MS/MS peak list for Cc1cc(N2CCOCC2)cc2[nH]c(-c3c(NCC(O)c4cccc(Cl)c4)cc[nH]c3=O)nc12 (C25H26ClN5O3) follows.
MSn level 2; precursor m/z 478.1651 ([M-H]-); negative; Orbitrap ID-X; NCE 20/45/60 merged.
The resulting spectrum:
abundant: m/z 338.161 [C18H20N5O2-] 478.163 [C25H25ClN5O3-]
less abundant: m/z 267.112 280.119 [C15H14N5O-] 292.120 [C16H14N5O-] 294.135 324.145 [C17H18N5O2-]
low abundance: m/z 253.096 263.093 [C15H11N4O-] 268.145 278.104 [C15H12N5O-] 309.134 [C17H17N4O2-] 336.145 [C18H18N5O2-]
